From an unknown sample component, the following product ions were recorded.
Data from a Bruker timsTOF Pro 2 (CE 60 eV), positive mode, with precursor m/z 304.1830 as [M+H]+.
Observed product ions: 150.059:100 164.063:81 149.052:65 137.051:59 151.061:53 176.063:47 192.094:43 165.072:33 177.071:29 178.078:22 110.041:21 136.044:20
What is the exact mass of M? 303.1747
Report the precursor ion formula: C17H23FN3O+
Determine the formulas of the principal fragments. 176.063 C9H7FN3+; 164.063 C8H7FN3+; 150.059 C8H7FN2+; 149.052 C8H6FN2+; 137.051 C7H6FN2+
Give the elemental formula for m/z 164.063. C8H7FN3+
Which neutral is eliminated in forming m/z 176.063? C8H16O
Neutral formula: C17H22FN3O
What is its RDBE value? 8
What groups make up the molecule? benzene ring, imidazole, aryl fluoride
Proposed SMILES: Cn1c(N2CCOCC3(CCCC3)C2)nc2ccc(F)cc21
